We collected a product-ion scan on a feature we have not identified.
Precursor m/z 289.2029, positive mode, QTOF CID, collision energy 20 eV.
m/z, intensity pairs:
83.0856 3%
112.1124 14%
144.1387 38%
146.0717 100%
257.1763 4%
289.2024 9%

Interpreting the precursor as [M+H]+ gives M = 289.2029 - 1.0073, i.e. 288.1956 Da.
A 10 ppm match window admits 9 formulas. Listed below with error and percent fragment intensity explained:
C13H25FN4O2 -1.8 ppm, 37%
C16H24N4O +2.1 ppm, 100%
C14H29N2O2P -3.6 ppm, 100%
C15H29ClN2O -4.2 ppm, 100%
C9H21FN10 +7.5 ppm, 34%
Tie-break: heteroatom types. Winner C16H24N4O (+2.1 ppm, RDBE 7); runner-up C14H29N2O2P needs more element kinds.
Given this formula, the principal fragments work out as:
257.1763 C15H21N4+, loss of methanol (CH4O)
146.0717 C8H8N3+, loss of C8H17NO
144.1387 C8H18NO+, loss of C8H7N3
112.1124 C7H14N+, loss of C9H11N3O
Assign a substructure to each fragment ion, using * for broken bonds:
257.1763 *C(CNCc1nncn1-c1ccccc1)CC(C)C
146.0717 *c1nncn1-c1ccccc1
144.1387 *CNCC(CC(C)C)OC
112.1124 *CNCC(*)CC(C)C
Candidate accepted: CC(C)CC(CNCc1nncn1-c1ccccc1)OC, C16H24N4O.
